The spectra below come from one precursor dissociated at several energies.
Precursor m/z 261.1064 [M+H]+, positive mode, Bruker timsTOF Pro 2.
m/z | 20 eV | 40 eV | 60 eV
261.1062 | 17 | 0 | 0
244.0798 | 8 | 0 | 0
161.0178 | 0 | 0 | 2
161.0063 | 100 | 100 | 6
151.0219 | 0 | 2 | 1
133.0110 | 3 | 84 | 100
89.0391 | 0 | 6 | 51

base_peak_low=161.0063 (C9H5OS+); base_peak_high=133.0110 (C8H5S+)
- Peak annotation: 161.0063 C9H5OS+; 133.0110 C8H5S+
- Write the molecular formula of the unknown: C14H16N2OS
- 2D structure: NC1CCN(C(=O)c2ccc3sccc3c2)CC1
